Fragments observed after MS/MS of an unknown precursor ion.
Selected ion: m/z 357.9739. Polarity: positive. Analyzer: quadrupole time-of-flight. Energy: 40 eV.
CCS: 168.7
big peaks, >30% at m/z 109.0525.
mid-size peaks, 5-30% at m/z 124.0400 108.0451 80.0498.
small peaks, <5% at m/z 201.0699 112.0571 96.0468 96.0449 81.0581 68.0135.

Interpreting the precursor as [M+H]+ gives M = 357.9739 - 1.0073, i.e. 356.9666 Da.
Elemental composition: C13H12BrNO4S, -1.2 ppm, RDBE 8.
Which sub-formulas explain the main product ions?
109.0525 C6H7NO+, loss of C7H6BrO3S
108.0451 C6H6NO+, loss of C7H7BrO3S
81.0581 C5H7N+, loss of C8H6BrO4S
80.0498 C5H6N+, loss of C8H7BrO4S
Formula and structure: C13H12BrNO4S; O=S(=O)(Nc1cccc(O)c1)c1cc(Br)ccc1OC
